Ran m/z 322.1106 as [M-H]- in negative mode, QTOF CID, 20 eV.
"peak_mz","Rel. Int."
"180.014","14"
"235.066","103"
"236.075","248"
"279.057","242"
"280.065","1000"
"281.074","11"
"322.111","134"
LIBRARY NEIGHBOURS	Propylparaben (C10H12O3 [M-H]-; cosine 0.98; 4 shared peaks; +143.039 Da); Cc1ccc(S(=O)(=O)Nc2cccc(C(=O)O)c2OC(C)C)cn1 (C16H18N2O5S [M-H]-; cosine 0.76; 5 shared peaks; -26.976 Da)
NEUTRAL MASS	323.1191
CANDIDATE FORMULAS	C13H19F2NO6 (-0.5 ppm), C16H18FNO5 (+3.0 ppm), C16H21NO4S (-3.9 ppm); 45 CHNOPSFCl formulas within 10 ppm
FORMULA	C16H21NO4S
FRAGMENTS	280.065 C13H14NO4S-; 279.057 C13H13NO4S-; 236.075 C12H14NO2S-; 235.066 C12H13NO2S-
NEUTRAL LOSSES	C3H6 (propene) to 280.065
SMILES	CC(C)S(=O)c1ccc(C(=O)N2CCC(C)(C(=O)O)C2)cc1
NAME	3-methyl-1-[4-(propane-2-sulfinyl)benzoyl]pyrrolidine-3-carboxylic acid
